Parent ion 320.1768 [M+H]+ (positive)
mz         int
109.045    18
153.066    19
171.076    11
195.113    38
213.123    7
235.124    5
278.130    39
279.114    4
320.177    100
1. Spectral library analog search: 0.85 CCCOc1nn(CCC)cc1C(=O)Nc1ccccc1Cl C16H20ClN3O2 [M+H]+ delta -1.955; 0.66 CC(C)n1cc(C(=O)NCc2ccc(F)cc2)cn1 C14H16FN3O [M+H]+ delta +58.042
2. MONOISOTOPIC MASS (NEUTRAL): 319.1696
3. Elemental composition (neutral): C17H22FN3O2
4. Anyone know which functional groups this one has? amide, benzene ring, pyrazole, aryl fluoride
5. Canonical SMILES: CCCOc1nn(CCC)cc1C(=O)NCc1ccc(F)cc1
6. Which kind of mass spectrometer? Orbitrap ID-X
7. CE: 20% (normalized)
